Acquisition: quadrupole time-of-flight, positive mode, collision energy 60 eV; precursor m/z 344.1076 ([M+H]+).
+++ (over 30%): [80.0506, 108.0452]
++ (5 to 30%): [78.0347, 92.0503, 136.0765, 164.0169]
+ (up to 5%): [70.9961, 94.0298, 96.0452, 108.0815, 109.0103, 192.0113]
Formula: C17H17N3O3S
Smiles: n1c(CC(=O)NCc2cccnc2OCC)csc1-c1ccoc1
